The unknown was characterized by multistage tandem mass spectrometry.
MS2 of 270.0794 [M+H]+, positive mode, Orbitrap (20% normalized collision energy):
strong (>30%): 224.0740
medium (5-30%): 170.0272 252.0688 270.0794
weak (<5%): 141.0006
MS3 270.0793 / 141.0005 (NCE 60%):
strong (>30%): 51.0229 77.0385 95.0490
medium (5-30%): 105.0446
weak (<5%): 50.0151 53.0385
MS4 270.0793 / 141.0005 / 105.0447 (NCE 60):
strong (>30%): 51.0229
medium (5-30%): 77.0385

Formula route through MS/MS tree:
C12H16NO4S+, minus C6H11NO2 gives C6H5O2S+
formula	C12H15NO4S
smiles	O=C(O)C1CCCN(S(=O)(=O)c2ccccc2)C1
name	1-(phenylsulfonyl)piperidine-3-carboxylic acid
